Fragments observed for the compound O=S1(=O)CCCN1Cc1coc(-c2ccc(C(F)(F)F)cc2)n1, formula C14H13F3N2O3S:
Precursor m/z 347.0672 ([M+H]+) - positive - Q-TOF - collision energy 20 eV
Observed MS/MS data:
above 30% of base peak: m/z 226.0484
5-30%: m/z 347.0679 198.0531 171.0425
